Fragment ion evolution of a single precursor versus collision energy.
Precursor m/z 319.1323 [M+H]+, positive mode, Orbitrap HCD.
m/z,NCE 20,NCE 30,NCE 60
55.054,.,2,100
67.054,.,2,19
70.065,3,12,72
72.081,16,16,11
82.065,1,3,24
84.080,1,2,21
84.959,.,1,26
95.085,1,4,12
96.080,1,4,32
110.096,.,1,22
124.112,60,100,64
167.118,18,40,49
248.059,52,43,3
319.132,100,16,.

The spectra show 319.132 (C16H20ClN4O+) as the strongest signal at low energy, with 55.054 (C4H7+) taking its place at high energy.
FORMULA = C16H19ClN4O
SMILES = N1(C2CC2)CCC(Nc2nnc(-c3cccc(Cl)c3)o2)CC1
NAME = N-[5-(3-chlorophenyl)-1,3,4-oxadiazol-2-yl]-1-cyclopropylpiperidin-4-amine
